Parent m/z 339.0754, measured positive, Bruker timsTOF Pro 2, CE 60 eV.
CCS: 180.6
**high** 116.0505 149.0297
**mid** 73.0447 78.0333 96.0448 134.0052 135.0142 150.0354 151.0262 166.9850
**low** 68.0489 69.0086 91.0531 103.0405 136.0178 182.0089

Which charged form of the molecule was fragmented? [M+H]+
Empirical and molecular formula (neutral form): C14H15FN4OS2
Annotate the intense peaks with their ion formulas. 116.0505 C5H7FNO+; 96.0448 C5H6NO+; 73.0447 C4H6F+
Translate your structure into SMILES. s1nc(-c2ccc(SC)cc2)nc1NC(=O)N1CCC(F)C1
Compound: (3S)-3-fluoro-N-{3-[4-(methylsulfanyl)phenyl]-1,2,4-thiadiazol-5-yl}pyrrolidine-1-carboxamide
